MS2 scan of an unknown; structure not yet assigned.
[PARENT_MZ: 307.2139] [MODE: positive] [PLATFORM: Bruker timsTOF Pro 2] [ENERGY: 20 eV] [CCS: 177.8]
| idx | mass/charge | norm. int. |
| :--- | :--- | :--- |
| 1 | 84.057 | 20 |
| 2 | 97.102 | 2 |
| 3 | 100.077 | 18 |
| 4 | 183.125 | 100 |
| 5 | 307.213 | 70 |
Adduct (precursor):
[M+H]+
Formula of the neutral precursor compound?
C16H26N4O2
Substructures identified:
amide; methoxy; pyrrolidine
Q: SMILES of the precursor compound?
COC1CC(c2nncn2C)N(C(=O)C2CCCCCC2)C1
